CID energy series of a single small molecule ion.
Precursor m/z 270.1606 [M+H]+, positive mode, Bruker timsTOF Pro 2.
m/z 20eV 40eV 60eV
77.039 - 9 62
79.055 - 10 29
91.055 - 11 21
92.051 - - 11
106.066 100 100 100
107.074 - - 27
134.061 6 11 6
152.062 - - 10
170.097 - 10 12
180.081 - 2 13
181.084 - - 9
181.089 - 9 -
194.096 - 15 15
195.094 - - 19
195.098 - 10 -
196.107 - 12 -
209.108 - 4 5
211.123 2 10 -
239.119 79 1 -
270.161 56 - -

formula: C16H19N3O
smiles: CNCc1cccc(NC(=O)Cc2ccc(C)nc2)c1
name: N-{3-[(methylamino)methyl]phenyl}-2-(6-methylpyridin-3-yl)acetamide
